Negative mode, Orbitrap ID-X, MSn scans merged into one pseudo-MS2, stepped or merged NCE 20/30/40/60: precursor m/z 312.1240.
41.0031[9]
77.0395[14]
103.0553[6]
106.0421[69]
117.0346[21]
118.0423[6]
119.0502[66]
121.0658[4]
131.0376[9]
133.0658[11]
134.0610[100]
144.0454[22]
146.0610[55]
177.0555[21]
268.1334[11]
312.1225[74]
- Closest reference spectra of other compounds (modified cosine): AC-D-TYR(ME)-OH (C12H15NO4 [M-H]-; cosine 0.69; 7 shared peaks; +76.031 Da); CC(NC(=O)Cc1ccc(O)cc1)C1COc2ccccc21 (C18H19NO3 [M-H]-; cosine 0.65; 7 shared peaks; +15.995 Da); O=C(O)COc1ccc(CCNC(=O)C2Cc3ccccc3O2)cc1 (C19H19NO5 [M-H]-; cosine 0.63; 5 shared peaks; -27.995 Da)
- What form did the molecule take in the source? [M-H]-
- Uncharged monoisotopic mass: 313.1314
- Candidate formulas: C18H19NO4 (-0.4 ppm), C9H21FN5O4P (-0.8 ppm), C10H21ClFN5O3 (-1.3 ppm); 20 CHNOPSFCl formulas within 5 ppm
- What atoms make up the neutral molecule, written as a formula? C18H19NO4
- Which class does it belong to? Organic acids and derivatives > Carboxylic acids and derivatives > Amino acids, peptides, and analogues
- 2D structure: COc1ccccc1CC(C(=O)O)N(C)C(=O)c1ccccc1
